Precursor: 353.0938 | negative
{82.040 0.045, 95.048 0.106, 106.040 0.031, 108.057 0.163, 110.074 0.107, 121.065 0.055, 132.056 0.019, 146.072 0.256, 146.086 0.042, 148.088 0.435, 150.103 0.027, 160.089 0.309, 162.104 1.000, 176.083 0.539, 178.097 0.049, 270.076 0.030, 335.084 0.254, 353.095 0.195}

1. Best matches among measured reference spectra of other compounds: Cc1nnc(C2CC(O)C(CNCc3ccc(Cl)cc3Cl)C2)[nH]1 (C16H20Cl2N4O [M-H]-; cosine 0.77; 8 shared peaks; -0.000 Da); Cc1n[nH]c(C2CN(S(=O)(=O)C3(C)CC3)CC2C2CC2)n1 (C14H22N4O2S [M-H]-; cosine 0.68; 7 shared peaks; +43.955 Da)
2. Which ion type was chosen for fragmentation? [M-H]-
3. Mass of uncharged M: 354.1014
4. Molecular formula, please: C16H20Cl2N4O
5. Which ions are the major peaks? 176.083 C9H10N3O-, 162.104 C9H12N3-, 160.089 C9H10N3-, 148.088 C8H10N3-, 146.072 C8H8N3-
6. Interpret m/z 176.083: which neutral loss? C7H9Cl2N
7. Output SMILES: C1C(c2nnc(C)[nH]2)CC(CNCc2ccc(Cl)c(Cl)c2)C1O
8. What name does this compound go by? (1R,2R)-2-({[(3,4-dichlorophenyl)methyl]amino}methyl)-4-(5-methyl-4H-1,2,4-triazol-3-yl)cyclopentan-1-ol
9. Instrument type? Bruker timsTOF Pro 2
10. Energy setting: 40 eV
11. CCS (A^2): 197.7
